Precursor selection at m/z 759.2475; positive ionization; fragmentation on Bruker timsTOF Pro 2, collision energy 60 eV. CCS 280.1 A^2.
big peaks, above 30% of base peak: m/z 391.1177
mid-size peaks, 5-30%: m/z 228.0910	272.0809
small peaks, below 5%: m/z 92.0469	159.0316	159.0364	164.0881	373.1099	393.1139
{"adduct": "[2M+Na]+", "formula": "C19H17FN4O3", "precursor_ion": "C38H34F2N8NaO6+", "fragments": "391.1177 C19H17FN4NaO3+; 228.0910 C11H12FN3Na+", "smiles": "CC(C)c1nc(C(=O)Nc2ccccc2C(=O)O)nn1-c1cccc(F)c1"}
